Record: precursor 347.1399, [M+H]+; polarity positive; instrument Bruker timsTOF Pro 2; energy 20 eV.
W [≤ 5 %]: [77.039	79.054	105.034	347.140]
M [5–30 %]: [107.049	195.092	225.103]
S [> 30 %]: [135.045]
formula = C21H18N2O3
fragments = 225.103 C14H13N2O+, 195.092 C13H11N2+, 135.045 C8H7O2+, 107.049 C7H7O+
diagnostic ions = 105.034 = benzoyl
groups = amide, benzene ring, furan
smiles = c1cc(C(=O)Nc2ccccc2NC(=O)c2ccccc2)c(C2CC2)o1
